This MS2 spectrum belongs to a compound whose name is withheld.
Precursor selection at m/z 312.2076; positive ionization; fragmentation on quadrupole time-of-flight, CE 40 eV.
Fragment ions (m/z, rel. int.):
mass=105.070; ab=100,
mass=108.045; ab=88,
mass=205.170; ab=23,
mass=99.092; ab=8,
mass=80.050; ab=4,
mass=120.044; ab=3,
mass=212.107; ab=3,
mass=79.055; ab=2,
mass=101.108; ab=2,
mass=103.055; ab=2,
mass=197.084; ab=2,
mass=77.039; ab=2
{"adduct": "[M+H]+", "formula": "C19H25N3O", "smiles": "Cc1ccccc1CN1CCCN(C(=O)c2c[nH]cc2C)CC1", "name": "1-(4-methyl-1H-pyrrole-3-carbonyl)-4-[(2-methylphenyl)methyl]-1,4-diazepane"}
